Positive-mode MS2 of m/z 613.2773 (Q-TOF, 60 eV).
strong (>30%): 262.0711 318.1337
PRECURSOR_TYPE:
[2M+Na]+
Which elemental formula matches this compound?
C16H17N5O
Structure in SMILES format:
CC(C)(C)n1cc(C(=O)N2CCc3ccc(C#N)cc32)nn1
